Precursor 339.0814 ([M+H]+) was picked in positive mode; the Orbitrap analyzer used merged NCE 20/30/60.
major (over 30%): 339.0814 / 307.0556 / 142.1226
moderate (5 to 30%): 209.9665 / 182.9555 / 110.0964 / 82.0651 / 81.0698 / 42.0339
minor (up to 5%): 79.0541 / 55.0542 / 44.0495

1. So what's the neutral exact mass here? 338.0742
2. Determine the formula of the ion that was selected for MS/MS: C14H20BrN4O+
3. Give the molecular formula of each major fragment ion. 307.0556 C13H16BrN4+, 209.9665 C7H5BrN3+, 182.9555 C6H4BrN2+, 142.1226 C8H16NO+, 110.0964 C7H12N+, 82.0651 C5H8N+, 81.0698 C6H9+, 42.0339 C2H4N+
4. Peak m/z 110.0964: C7H12N+
5. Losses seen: CH4O (methanol) to 307.0556
6. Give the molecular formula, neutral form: C14H19BrN4O
7. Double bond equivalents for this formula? 7
8. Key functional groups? methoxy, secondary amine, aniline nitrogen, nitrile, pyridine, piperidine, aryl bromide
9. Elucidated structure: COCC1(CNc2ncc(Br)cc2C#N)CCNCC1
